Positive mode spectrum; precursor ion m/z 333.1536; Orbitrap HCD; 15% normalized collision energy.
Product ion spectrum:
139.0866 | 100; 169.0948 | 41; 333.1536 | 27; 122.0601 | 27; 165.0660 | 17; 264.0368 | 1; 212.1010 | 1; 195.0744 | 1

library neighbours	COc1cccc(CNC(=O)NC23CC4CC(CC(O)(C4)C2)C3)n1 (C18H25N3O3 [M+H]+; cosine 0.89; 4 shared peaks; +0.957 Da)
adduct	[M+H]+
neutral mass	332.1460
formula	C14H19F3N4O2
groups	tertiary amine; urea; pyridine; pyrrolidine; trifluoromethyl
smiles	Cc1c[nH]c(=O)c(CNC(=O)NC2CCN(CC(F)(F)F)C2)c1
